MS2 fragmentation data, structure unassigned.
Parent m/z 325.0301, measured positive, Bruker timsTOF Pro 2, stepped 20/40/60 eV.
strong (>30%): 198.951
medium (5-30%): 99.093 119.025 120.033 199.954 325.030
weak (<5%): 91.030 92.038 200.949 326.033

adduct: [M+H]+
formula: C12H13BrN4O2
smiles: CC(CC#N)N(C)C(=O)C(=O)Nc1cncc(Br)c1
